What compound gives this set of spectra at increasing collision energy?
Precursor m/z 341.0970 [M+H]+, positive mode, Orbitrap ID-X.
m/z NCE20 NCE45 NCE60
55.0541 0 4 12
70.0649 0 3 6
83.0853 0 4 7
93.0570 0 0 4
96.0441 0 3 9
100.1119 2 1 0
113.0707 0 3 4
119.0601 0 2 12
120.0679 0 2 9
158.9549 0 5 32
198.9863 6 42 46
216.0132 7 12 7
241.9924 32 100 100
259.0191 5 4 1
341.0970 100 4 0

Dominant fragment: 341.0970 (C14H22BrN4O+) at low energy, 241.9924 (C8H9BrN3O+) at high energy.
{"fragments": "241.9924 C8H9BrN3O+, 216.0132 C7H11BrN3+, 198.9863 C7H8BrN2+, 158.9549 C4H4BrN2+, 119.0601 C7H7N2+, 55.0541 C4H7+", "formula": "C14H21BrN4O", "smiles": "O=C(NC1CCCCC1)N1CC(Cn2cc(Br)cn2)C1"}
